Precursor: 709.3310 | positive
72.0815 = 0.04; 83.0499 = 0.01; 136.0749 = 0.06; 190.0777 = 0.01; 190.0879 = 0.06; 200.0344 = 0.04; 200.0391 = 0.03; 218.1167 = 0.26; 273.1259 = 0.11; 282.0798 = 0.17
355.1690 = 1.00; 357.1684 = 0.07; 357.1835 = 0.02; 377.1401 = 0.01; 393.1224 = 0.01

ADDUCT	[2M+H]+
NEUTRAL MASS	354.1613
FORMULA	C17H26N2O4S
FRAGMENTS	282.0798 C13H16NO4S+; 273.1259 C12H21N2O3S+; 218.1167 C13H16NO2+
GROUPS	amide; sulfonamide; benzene ring
SMILES	CCOc1ccc(S(=O)(=O)N(CC)CC)cc1NC(=O)C1CCC1
INSTRUMENT	Bruker timsTOF Pro 2
COLLISION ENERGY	stepped 20/40/60 eV
CCS	258.5
